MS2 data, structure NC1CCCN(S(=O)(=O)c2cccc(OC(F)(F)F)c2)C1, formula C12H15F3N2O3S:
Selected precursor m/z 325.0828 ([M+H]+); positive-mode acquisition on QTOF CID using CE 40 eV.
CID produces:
161.021/1000
189.028/601
224.983/437
95.030/342
308.058/125
179.032/85
254.011/69
123.036/30
83.073/27
82.065/25
